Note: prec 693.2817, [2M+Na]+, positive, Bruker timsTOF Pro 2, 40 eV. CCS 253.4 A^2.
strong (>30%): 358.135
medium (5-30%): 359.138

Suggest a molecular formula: C14H20F3N3O3
